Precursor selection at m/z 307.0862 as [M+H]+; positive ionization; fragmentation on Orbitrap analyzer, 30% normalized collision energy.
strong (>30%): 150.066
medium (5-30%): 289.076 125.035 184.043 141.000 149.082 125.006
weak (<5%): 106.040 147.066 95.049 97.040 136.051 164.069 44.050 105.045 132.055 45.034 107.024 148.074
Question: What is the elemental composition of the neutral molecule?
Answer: C13H14N4O3S
Question: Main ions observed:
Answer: 289.076 C13H13N4O2S+; 184.043 C8H10NO2S+; 150.066 C7H8N3O+
Question: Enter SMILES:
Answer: O=C(NCCNS(=O)(=O)c1ccccc1)c1cnccn1
